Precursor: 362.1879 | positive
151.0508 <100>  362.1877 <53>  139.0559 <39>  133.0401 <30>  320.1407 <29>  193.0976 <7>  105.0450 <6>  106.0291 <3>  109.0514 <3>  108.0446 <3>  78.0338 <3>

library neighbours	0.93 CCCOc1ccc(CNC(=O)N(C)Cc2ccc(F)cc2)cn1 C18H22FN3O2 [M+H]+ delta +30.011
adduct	[M+H]+
candidate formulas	C19H24FN3O3 (+1.3 ppm), C14H25ClFN7O (+3.6 ppm), C12H29F2N5OS2 (+6.8 ppm), C11H25F2N5O6 (+9.2 ppm); 59 CHNOPSFCl formulas within 10 ppm
formula	C19H24FN3O3
fragments	320.1407 C16H19FN3O3+, 193.0976 C10H13N2O2+, 139.0559 C8H8FO+, 133.0401 C7H5N2O+, 106.0291 C6H4NO+, 105.0450 C6H5N2+
rdbe	9
smiles	O(CCC)c1ccc(CNC(=O)N(C)Cc2ccc(OC)c(F)c2)cn1
instrument	Bruker timsTOF Pro 2
collision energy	20/40/60 eV combined
ccs	180.3
